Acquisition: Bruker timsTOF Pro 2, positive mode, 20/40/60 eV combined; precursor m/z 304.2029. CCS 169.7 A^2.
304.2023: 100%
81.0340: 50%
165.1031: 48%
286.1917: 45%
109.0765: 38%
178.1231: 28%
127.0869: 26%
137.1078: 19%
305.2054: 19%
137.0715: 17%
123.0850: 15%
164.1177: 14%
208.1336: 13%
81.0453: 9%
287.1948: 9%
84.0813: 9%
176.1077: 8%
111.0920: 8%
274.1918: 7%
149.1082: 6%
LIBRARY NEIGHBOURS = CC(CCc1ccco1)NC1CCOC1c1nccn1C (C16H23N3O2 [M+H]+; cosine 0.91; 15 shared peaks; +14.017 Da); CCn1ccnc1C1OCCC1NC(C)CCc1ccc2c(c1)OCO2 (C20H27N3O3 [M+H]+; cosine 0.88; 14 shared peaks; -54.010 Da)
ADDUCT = [M+H]+
NEUTRAL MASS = 303.1947
FORMULA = C17H25N3O2
PRECURSOR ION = C17H26N3O2+
FRAGMENTS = 286.1917 C17H24N3O+, 178.1231 C11H16NO+, 165.1031 C9H13N2O+, 109.0765 C6H9N2+, 81.0340 C5H5O+
SMILES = c1(CCC(C)NC2CCOC2c2nccn2CC)ccco1
